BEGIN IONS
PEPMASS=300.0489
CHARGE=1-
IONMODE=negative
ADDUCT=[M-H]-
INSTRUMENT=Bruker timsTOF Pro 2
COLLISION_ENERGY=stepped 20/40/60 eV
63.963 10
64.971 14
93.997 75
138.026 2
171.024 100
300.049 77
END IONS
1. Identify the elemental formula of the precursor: C11H14N3O3S2-
2. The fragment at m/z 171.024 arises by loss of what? C5H7NOS
3. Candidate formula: C11H15N3O3S2
4. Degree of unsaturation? 6
5. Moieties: amide, sulfonamide, thioether, pyridine
6. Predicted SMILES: O=S(=O)(NC)c1ccc(C(=O)NCC2CSC2)cn1
